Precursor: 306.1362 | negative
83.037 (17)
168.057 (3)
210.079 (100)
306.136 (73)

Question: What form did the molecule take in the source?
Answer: [M-H]-
Question: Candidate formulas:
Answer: C17H17N5O (+0.5 ppm), C14H18FN5O2 (-3.2 ppm), C14H23F2NO2S (+5.6 ppm), C11H21F4NO4 (+9.1 ppm), C13H23ClFN3O2 (-9.1 ppm); 24 CHNOPSFCl formulas within 10 ppm
Question: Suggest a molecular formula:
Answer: C17H17N5O
Question: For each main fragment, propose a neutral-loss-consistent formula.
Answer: 210.079 C11H8N5-
Question: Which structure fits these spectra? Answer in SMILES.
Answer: OCC1C=CC(Nc2cc(-c3ccccc3)nc3ncnn23)C1
Question: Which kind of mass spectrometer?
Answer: Bruker timsTOF Pro 2
Question: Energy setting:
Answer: stepped 20/40/60 eV
Question: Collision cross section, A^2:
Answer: 177.7
